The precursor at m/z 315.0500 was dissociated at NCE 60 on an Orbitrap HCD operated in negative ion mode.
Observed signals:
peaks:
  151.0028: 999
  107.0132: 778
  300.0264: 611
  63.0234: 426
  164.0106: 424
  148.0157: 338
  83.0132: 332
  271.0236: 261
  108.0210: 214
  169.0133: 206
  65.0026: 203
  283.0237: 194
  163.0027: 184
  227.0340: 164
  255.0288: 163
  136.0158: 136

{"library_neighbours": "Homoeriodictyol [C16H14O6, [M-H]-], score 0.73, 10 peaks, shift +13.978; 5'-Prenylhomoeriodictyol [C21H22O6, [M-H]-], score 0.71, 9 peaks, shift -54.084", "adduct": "[M-H]-", "neutral_mass": "316.0583", "formula": "C16H12O7", "name": "Tamarixetin", "smiles": "COc1ccc(-c2oc3cc(O)cc(O)c3c(=O)c2O)cc1O", "reported_from": "Ginkgo biloba, Chromolaena odorata, among others"}
